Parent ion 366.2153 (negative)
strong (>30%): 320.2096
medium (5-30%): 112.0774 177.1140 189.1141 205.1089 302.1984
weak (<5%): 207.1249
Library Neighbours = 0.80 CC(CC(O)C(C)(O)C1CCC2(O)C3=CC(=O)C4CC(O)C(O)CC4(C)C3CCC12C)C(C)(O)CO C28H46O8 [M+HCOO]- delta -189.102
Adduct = [M+HCOO]-
Formula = C16H27N5O2
Fragments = 320.2096 C16H26N5O2-, 302.1984 C16H24N5O-, 205.1089 C10H13N4O-
Groups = amide, alcohol
Smiles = CC1CC(C(=O)NCC2CC(c3nnc(N(C)C)[nH]3)CC2O)C1
Instrument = Bruker timsTOF Pro 2
Collision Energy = stepped 20/40/60 eV
Ccs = 192.8
